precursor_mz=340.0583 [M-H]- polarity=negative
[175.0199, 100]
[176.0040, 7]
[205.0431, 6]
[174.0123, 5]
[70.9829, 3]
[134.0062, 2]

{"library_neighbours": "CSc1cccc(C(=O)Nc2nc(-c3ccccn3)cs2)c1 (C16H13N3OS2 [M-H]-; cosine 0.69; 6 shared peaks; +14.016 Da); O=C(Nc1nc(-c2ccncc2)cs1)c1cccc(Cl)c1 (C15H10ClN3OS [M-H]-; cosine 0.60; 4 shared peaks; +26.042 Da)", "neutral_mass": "341.0657", "formula": "C17H15N3OS2", "precursor_ion": "C17H14N3OS2-", "groups": "amide; thioether; benzene ring; pyridine; thiazole", "smiles": "c1cncc(-c2csc(NC(=O)c3ccc(SCC)cc3)n2)c1", "instrument": "Orbitrap ID-X", "collision_energy": "NCE 60"}
